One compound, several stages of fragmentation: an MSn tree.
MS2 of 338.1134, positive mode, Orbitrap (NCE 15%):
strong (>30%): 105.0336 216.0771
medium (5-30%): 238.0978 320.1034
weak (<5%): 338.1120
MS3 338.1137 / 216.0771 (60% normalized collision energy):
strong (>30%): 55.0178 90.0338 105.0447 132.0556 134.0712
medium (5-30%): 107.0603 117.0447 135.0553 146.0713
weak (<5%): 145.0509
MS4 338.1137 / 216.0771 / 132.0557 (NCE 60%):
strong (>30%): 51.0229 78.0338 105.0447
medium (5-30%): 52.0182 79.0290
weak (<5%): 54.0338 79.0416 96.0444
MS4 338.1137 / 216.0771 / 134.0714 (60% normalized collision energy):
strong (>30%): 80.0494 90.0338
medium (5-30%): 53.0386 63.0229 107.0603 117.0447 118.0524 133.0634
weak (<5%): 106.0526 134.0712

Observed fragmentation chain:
C18H16N3O4+, minus C7H6O2 gives C11H10N3O2+, minus C4H4O2 gives C7H6N3+
C18H16N3O4+, minus C7H6O2 gives C11H10N3O2+, minus C4H2O2 gives C7H8N3+
Which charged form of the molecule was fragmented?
[M+H]+
Q: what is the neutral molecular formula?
C18H15N3O4
Enter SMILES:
c1ccc(C(=O)n2ncc3cc(NC(=O)CCC(=O)O)ccc32)cc1
